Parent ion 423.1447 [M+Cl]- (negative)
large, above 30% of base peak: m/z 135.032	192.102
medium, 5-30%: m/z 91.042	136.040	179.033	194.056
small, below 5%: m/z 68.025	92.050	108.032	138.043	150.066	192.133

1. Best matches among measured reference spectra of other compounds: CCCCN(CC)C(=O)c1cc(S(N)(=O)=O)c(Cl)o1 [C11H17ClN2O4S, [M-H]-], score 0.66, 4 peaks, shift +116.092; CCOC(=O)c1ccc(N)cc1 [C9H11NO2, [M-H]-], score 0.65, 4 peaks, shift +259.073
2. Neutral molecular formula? C19H24N4O5
3. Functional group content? ester, amide, methoxy, benzene ring, pyrazole
4. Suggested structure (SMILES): c1cc(NC(=O)CNC(=O)c2cn(C)nc2OC)ccc1C(=O)OCCCC
5. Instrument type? Orbitrap ID-X
6. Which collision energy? NCE 60
